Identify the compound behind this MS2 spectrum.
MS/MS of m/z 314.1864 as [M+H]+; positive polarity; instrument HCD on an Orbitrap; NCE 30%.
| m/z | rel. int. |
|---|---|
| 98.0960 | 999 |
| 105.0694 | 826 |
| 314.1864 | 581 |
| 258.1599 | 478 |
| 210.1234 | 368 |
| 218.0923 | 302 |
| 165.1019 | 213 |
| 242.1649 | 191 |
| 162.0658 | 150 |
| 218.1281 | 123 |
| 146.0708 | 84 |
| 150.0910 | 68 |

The [M+H]+ assignment implies a neutral mass of 314.1864 - 1.0073 = 313.1791 Da.
Within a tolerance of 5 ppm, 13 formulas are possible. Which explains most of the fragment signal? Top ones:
C18H23N3O2 +0.3 ppm, 100%
C8H21F2N9O2 +1.6 ppm, 72%
C11H23N9S -1.9 ppm, 68%
C13H24ClN7 +3.0 ppm, 75%
C15H24FN3O3 -3.3 ppm, 65%
Peak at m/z 242.1649: consistent with C15H20N3+ from C18H23N3O2, impossible for C13H24ClN7.
Going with C18H23N3O2 here - most fragments fit it, +0.3 ppm off, RDBE 9.
Main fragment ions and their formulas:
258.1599 C15H20N3O+, loss of C3H4O
242.1649 C15H20N3+, loss of C3H4O2
218.1281 C12H16N3O+, loss of C6H8O
218.0923 C11H12N3O2+, loss of C7H12
162.0658 C8H8N3O+, loss of C10H16O
146.0708 C8H8N3+, loss of C10H16O2
98.0960 C6H12N+, loss of C12H12N2O2
Formula C18H23N3O2 - structure CCOC(=O)c1nc(NC2CCCCCC2)c2ccccc2n1.
